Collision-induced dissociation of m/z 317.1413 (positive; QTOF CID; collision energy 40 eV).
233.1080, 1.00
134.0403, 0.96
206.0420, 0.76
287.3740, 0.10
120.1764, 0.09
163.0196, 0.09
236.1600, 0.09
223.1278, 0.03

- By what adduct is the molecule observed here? [M+H]+
- what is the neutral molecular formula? C16H17FN4O2
- Which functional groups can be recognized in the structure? tertiary amine; nitrile; benzene ring; morpholine; aryl fluoride
- Structure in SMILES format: Cc1noc(C2C(C)OCCN2Cc2ccc(F)c(C#N)c2)n1
- What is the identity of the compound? 2-fluoro-5-{[(2R,3S)-2-methyl-3-(3-methyl-1,2,4-oxadiazol-5-yl)morpholin-4-yl]methyl}benzonitrile
